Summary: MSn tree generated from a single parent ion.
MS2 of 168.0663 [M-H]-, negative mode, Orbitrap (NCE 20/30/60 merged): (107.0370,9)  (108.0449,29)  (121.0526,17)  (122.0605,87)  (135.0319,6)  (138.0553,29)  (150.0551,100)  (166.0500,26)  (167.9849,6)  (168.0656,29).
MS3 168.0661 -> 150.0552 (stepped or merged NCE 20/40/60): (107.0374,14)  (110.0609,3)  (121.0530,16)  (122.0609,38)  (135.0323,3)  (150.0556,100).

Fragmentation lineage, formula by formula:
C8H10NO3- -(H2O)-> C8H8NO2-
{"formula": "C8H11NO3", "np_class": "Alkaloids > Nicotinic acid alkaloids > Pyridine alkaloids", "smiles": "n1cc(CO)c(CO)c(O)c1C", "name": "pyridoxine"}
